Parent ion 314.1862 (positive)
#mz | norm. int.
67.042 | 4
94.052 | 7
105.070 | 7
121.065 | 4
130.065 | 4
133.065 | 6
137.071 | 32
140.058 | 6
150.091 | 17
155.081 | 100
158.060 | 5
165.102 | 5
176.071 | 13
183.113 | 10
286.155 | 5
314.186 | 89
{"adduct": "[M+H]+", "neutral_mass": "313.1790", "candidate_formulas": "C18H23N3O2 (-0.3 ppm), C10H25ClFN7O (-1.2 ppm), C12H29Cl2N5 (-3.4 ppm); 13 CHNOPSFCl formulas within 5 ppm", "formula": "C18H23N3O2", "groups": "amide, phenol, benzene ring, pyrazole", "smiles": "CCn1nc(C(C)C)cc1C(=O)N1CCc2ccc(O)cc2C1", "instrument": "Orbitrap ID-X, MSn scans merged into one pseudo-MS2", "collision_energy": "merged NCE 20/40/45/60"}
